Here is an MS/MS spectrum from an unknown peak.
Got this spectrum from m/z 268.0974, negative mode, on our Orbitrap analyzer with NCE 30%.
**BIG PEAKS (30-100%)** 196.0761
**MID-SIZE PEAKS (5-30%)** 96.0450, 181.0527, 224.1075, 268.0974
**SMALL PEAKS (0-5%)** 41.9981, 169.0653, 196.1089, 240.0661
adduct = [M-H]-
neutral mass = 269.1052
precursor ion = C16H14NO3-
fragments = 240.0661 C14H10NO3-, 224.1075 C15H14NO-, 196.0761 C13H10NO-, 181.0527 C12H7NO-, 96.0450 C5H6NO-
neutral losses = C2H4 (ethylene) to 240.0661, CO2 (carbon dioxide) to 224.1075
formula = C16H15NO3
rdbe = 10
groups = carboxylic acid, amide, benzene ring
smiles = O=C(NC1(C(=O)O)CCC1)c1ccc2ccccc2c1
